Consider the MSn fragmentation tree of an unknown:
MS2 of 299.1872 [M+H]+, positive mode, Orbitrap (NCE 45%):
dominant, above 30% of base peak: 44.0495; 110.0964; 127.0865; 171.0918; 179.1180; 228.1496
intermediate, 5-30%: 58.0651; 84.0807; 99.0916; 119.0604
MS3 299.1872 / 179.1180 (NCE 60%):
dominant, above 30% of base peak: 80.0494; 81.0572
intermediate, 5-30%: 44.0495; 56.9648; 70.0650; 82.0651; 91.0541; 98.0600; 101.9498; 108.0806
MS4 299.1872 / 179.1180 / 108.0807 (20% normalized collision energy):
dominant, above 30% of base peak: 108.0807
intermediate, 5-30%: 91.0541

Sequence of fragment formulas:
C17H23N4O+, minus C7H8N2 gives C10H15N2O+, minus C3H5NO gives C7H10N+
From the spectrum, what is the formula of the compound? C17H22N4O
Predicted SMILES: CN1CCC(N2CCC(c3c[nH]c4ncccc34)CC2)C1=O
